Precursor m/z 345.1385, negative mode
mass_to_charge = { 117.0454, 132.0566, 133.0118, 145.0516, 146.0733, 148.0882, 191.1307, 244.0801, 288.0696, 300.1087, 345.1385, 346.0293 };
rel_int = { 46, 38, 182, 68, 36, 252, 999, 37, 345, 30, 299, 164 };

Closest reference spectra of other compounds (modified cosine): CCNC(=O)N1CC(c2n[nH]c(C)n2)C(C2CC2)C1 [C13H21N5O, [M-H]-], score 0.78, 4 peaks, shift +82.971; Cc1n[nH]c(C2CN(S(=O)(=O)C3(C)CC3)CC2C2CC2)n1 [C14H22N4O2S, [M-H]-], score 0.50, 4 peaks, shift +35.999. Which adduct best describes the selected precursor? [M-H]-. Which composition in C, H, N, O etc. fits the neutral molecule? C17H22N4O2S. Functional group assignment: sulfonamide, benzene ring, pyrrolidine. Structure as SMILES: Cc1n[nH]c(C2CN(S(=O)(=O)Cc3ccccc3)CC2C2CC2)n1. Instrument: Bruker timsTOF Pro 2. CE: 20/40/60 eV combined. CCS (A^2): 188.6.
